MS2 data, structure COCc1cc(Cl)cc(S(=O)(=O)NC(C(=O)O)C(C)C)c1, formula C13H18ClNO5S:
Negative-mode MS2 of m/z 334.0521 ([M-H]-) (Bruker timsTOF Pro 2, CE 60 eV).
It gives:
peak(63.963, 5)
peak(77.965, 91)
peak(79.980, 85)
peak(134.059, 9)
peak(170.037, 39)
peak(171.019, 9)
peak(188.968, 5)
peak(202.980, 100)
peak(233.999, 82)
Ion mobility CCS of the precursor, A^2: 180.6
